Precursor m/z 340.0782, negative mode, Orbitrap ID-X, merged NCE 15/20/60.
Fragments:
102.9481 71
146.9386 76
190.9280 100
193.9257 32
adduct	[M+Cl]-
formula	C16H19NO3S
